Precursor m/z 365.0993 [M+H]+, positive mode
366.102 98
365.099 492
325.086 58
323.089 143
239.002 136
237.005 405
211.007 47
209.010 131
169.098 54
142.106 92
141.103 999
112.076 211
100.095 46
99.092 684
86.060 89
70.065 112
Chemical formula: C14H16ClF3N4O2. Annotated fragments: 323.089 C12H15ClF3N4O+; 237.005 C8H5ClF3N2O+; 141.103 C7H13N2O+; 112.076 C6H10NO+; 99.092 C5H11N2+. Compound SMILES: CC(=O)N1CCN(CC(=O)Nc2ncc(C(F)(F)F)cc2Cl)CC1. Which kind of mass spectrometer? Bruker timsTOF Pro 2. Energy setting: stepped 20/40/60 eV. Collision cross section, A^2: 185.2.
